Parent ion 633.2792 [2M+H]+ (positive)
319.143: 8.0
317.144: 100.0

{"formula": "C16H20N4OS", "precursor_ion": "C32H41N8O2S2+", "fragments": "317.144 C16H21N4OS+", "instrument": "Bruker timsTOF Pro 2", "collision_energy": "20 eV", "ccs": "242.1"}
